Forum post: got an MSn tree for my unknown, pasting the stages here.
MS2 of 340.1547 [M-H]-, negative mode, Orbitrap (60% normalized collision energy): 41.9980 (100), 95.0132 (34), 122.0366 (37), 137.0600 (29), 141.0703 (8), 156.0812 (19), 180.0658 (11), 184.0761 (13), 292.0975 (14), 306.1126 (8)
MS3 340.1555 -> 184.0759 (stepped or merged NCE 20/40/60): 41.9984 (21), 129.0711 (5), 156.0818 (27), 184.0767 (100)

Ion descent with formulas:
C20H22NO4- -(C8H12O3)-> C12H10NO-
- Top-ranked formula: C20H23NO4
- SMILES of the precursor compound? COc1cc(OC)cc(C(=O)NCC2(O)CCc3ccccc3C2)c1
